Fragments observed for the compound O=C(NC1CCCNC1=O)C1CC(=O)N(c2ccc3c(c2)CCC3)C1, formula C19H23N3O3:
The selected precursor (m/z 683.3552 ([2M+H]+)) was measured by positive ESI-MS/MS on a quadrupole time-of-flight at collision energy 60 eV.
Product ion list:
strong (>30%): 146.0968 197.0930
medium (5-30%): 342.1813 115.0868
weak (<5%): 200.1072 169.0966 179.0819 228.1019
Ion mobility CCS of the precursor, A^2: 253.0
